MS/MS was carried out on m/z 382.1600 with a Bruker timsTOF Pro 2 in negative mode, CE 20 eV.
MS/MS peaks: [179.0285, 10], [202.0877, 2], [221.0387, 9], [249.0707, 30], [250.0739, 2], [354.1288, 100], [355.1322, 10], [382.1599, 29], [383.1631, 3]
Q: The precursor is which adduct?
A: [M-H]-
Q: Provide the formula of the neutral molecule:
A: C21H25N3O2S
Q: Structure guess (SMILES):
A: Cc1csc(C2(NC(=O)C3CC(=O)N(c4cccc(C)c4C)C3)CCC2)n1
